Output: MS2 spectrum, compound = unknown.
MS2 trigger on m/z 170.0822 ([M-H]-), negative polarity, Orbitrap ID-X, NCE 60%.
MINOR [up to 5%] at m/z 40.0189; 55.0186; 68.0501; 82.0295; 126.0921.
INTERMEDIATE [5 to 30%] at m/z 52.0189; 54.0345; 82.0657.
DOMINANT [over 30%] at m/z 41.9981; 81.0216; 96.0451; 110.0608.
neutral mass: 171.0895
precursor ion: C8H12NO3-
fragments: 110.0608 C6H8NO-; 81.0216 C4H3NO-; 41.9981 CNO-
neutral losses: C2H4O2 (acetic acid) to 110.0608
formula: C8H13NO3
smiles: C1(C)(CCC(=O)O)CCC(=O)N1
name: 3-(2-methyl-5-oxopyrrolidin-2-yl)propanoic acid
